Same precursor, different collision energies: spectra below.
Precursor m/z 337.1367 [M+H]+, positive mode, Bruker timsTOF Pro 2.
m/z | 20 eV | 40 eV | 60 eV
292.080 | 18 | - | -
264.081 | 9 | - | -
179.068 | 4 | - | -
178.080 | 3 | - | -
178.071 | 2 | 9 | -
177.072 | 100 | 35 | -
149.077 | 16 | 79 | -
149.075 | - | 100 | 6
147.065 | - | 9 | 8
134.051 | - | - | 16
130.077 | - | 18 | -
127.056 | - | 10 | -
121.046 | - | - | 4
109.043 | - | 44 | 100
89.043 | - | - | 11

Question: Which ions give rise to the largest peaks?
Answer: 292.080 C15H15FNO2S+, 177.072 C11H10FO+, 149.077 C10H10F+, 130.077 C10H10+
Question: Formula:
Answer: C17H21FN2O2S
Question: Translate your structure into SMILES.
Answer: CN(C)C(=O)C1CSCN1C(=O)C1(Cc2ccccc2F)CC1
